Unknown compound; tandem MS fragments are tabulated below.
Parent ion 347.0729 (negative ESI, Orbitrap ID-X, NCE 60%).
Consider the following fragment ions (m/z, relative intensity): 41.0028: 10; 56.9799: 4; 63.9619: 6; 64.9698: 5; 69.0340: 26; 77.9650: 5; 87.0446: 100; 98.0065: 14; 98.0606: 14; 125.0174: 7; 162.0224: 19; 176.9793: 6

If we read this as [M-H]-, the neutral should be 347.0729 + 1.0073 = 348.0802 Da.
Mass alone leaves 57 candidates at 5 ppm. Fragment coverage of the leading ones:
C10H18F2N2O7S -0.3 ppm, 97%
C14H13FN6O2S -0.9 ppm, 97%
C15H17N4O2PS -2.3 ppm, 100%
C13H20N2O5S2 -3.4 ppm, 100%
Result: C13H20N2O5S2 (-3.4 ppm, RDBE 5). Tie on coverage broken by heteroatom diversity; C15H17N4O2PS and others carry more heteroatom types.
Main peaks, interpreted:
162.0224 C5H8NO3S-, loss of C8H11NO2S
98.0606 C5H8NO-, loss of C8H11NO4S2
98.0065 C4H4NS-, loss of C9H15NO5S
87.0446 C4H7O2-, loss of C9H12N2O3S2
69.0340 C4H5O-, loss of C9H14N2O4S2
63.9619 O2S-, loss of C13H19N2O3S
41.0028 C2HO-, loss of C11H18N2O4S2
Interpreted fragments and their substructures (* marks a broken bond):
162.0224 *C1(O)CCN(S(*)(=O)=O)CC1
98.0606 *N1CCC(*)(O)CC1
98.0065 *c1cnc(C)s1
87.0446 *C(C)(C)C(=O)O
Match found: C13H20N2O5S2 / Cc1ncc(S(=O)(=O)N2CCC(O)(C(C)(C)C(=O)O)CC2)s1
